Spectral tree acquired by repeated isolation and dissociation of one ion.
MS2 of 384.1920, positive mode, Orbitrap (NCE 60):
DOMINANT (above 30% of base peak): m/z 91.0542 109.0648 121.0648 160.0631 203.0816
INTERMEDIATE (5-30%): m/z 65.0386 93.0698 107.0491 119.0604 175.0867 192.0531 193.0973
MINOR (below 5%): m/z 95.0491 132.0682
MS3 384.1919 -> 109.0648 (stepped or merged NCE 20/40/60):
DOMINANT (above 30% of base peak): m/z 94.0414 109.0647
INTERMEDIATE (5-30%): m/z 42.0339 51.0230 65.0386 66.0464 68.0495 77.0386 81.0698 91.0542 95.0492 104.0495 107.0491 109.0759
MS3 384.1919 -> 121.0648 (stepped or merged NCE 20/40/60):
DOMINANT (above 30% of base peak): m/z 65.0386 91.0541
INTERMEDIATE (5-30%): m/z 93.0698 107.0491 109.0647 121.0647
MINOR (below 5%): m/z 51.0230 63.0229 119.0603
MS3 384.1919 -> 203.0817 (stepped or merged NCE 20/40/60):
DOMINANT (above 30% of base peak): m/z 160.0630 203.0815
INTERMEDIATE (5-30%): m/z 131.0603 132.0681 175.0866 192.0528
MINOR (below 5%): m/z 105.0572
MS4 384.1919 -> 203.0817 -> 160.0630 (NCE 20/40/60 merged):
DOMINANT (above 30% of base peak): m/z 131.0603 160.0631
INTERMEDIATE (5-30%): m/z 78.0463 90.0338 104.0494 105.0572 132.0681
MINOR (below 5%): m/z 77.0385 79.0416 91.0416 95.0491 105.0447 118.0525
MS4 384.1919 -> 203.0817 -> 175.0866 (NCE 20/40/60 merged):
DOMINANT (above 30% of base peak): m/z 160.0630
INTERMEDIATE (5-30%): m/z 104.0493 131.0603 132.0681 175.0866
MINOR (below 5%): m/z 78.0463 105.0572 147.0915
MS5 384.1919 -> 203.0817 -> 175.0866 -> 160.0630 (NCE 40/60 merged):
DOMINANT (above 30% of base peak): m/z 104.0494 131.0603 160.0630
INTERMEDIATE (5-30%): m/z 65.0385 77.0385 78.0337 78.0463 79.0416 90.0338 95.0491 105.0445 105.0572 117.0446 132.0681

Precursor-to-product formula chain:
C21H26N3O4+ -(C14H17N3O3)-> C7H9O+
C21H26N3O4+ -(C13H17N3O3)-> C8H9O+
C21H26N3O4+ -(C10H15NO2)-> C11H11N2O2+ -(C2H3O)-> C9H8N2O+
C21H26N3O4+ -(C10H15NO2)-> C11H11N2O2+ -(CO)-> C10H11N2O+ -(CH3)-> C9H8N2O+
{"adduct": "[M+H]+", "formula": "C21H25N3O4", "smiles": "COc1ccccc1CN(CCO)C(=O)c1ccc2c(c1)NC(=O)C(C)N2C"}
